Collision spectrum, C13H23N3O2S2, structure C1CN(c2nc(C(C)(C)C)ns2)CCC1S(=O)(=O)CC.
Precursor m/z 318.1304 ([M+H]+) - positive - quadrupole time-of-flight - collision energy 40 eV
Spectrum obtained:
{114.038;390 (C5H8NS+) | 127.034;136 (C5H7N2S+) | 141.049;297 (C6H9N2S+) | 168.060;545 (C7H10N3S+) | 169.080;267 (C8H13N2S+) | 170.076;667 (C7H12N3S+) | 224.122;999 (C11H18N3S+) | 318.131;223 (C13H24N3O2S2+)}
CCS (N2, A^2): 170.9
